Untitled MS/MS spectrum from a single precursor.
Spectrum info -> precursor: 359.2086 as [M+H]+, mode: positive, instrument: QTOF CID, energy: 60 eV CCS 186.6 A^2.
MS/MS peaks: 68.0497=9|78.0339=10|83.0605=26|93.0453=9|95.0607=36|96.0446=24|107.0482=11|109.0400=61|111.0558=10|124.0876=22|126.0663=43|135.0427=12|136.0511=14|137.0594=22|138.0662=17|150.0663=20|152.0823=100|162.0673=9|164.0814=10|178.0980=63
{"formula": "C19H26N4O3", "smiles": "CCOc1ccccc1OCCN1CCN(c2nccc(OC)n2)CC1"}
